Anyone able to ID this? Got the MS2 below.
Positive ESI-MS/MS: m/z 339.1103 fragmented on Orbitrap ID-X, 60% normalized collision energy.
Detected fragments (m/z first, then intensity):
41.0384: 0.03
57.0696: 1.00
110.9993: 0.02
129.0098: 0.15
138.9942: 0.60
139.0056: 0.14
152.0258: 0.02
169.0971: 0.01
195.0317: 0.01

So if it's [M+H]+, the molecule itself is 339.1103 - 1.0073 = 338.1030 Da.
Against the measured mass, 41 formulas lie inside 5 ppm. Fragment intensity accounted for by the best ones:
C13H21F2N2O2PS +0.2 ppm, 100%
C15H19N2O5P -0.4 ppm, 100%
C16H19ClN2O4 -0.9 ppm, 100%
C14H15FN4O5 +1.1 ppm, 100%
Fragments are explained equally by C16H19ClN2O4 and C15H19N2O5P; identified formula C16H19ClN2O4 (-0.9 ppm, RDBE 8).
What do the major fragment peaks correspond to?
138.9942 C7H4ClO+, loss of C9H16N2O3
57.0696 C4H9+, loss of C12H11ClN2O4; butyl cation
The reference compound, COC(=O)C1=NN(C(=O)c2cccc(Cl)c2)C(O)(C(C)(C)C)C1, has the formula C16H19ClN2O4.
